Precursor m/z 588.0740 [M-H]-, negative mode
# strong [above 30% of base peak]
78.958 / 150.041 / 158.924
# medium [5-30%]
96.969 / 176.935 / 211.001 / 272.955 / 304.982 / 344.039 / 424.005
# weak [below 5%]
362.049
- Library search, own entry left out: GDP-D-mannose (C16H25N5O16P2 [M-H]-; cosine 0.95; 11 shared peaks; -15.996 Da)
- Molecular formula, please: C16H25N5O15P2
- What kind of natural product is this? Carbohydrates / Nucleosides / Purine nucleos(t)ides
- Predicted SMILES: CC1OC(OP(=O)(O)OP(=O)(O)OCC2OC(n3cnc4c(=O)nc(N)[nH]c43)C(O)C2O)C(O)C(O)C1O
- Any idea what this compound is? GDP-L-fucose
- Source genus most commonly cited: Homo
- Which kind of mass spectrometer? Orbitrap ID-X
- Collision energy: NCE 45%
